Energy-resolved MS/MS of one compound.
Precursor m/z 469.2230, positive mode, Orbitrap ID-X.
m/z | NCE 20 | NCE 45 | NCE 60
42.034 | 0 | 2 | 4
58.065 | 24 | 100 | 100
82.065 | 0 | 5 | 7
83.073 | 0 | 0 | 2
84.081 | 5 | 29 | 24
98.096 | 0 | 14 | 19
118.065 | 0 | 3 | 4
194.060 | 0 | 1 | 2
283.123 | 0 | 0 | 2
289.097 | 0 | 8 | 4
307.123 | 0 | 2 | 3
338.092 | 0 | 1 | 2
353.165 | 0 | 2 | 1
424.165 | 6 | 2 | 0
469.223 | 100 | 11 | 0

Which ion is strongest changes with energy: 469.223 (C28H29N4O3+) at the low end, 58.065 (C3H8N+) at the high end.
1. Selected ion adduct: [M+H]+
2. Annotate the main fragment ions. 58.065 C3H8N+
3. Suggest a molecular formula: C28H28N4O3
4. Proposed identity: Ruboxistaurin
5. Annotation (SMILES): CN(C)CC1CCn2cc(c3ccccc32)C2=C(C(=O)NC2=O)c2cn(c3ccccc23)CCO1
